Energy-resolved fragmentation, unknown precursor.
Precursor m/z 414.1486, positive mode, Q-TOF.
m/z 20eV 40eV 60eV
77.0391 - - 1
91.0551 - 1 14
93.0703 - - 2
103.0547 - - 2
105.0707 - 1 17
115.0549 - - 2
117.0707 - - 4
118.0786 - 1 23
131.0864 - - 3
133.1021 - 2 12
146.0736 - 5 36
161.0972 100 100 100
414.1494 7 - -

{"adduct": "[M+H]+", "fragments": "161.0972 C11H13O+, 133.1021 C10H13+, 118.0786 C9H10+, 91.0551 C7H7+", "formula": "C21H23N3O4S", "smiles": "Cc1ccc(S(=O)(=O)n2nc(OC(=O)c3ccc(C(C)(C)C)cc3)cc2N)cc1"}
